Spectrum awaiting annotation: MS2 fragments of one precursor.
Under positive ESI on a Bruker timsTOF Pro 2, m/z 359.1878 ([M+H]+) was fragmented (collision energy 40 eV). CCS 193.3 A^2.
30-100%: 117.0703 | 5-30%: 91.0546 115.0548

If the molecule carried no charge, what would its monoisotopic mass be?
358.1794
Looking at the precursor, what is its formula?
C22H23N4O+
Exercise: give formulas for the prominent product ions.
117.0703 C9H9+, 115.0548 C9H7+, 91.0546 C7H7+
Which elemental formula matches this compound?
C22H22N4O
Structural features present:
benzene ring; pyrimidine
Top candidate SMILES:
C=Cc1ccc(Cn2c(=O)n3nc(CC(C)C)nc3c3ccccc32)cc1
Q: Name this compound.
6-[(4-ethenylphenyl)methyl]-2-(2-methylpropyl)-5H,6H-[1,2,4]triazolo[1,5-c]quinazolin-5-one
